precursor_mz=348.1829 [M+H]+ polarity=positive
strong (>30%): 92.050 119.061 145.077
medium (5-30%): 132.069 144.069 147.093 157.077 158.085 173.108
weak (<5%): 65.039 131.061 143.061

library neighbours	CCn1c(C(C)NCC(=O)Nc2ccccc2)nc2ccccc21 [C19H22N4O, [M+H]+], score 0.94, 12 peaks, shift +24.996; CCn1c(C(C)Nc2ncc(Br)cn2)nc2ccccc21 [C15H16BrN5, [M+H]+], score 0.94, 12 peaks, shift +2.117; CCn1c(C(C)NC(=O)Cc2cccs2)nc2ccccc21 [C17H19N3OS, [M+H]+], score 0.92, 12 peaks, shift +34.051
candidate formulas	C20H21N5O (+2.9 ppm), C16H26FNO6 (+3.5 ppm), C12H28F2N3O4P (-8.4 ppm); 38 CHNOPSFCl formulas within 10 ppm
formula	C20H21N5O
precursor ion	C20H22N5O+
fragments	145.077 C9H9N2+, 119.061 C7H7N2+, 92.050 C6H6N+
groups	amide, secondary amine, nitrile, benzene ring, imidazole
smiles	CCn1c(C(C)NCC(=O)Nc2ccc(C#N)cc2)nc2ccccc21
instrument	Bruker timsTOF Pro 2
collision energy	60 eV
ccs	192.5
